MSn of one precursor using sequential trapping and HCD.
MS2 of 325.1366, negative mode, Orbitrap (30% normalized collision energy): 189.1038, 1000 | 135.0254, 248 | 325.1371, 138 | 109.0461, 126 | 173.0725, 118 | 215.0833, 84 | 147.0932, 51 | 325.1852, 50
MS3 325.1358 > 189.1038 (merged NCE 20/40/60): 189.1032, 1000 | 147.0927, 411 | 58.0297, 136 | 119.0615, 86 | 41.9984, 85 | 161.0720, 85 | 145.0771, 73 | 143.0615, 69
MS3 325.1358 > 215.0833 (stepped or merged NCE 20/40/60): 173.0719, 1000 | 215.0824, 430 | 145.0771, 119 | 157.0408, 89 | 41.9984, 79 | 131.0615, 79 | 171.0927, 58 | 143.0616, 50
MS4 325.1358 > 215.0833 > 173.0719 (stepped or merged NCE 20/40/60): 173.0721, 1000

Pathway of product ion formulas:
C19H18FN2O2- -(C8H5FO)-> C11H13N2O-
C19H18FN2O2- -(C7H7F)-> C12H11N2O2- -(C2H2O)-> C10H9N2O-
So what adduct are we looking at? [M-H]-
Best-fit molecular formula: C19H19FN2O2
What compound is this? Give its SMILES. CC(=O)Nc1cccc2c1CCCN2C(=O)Cc1cccc(F)c1
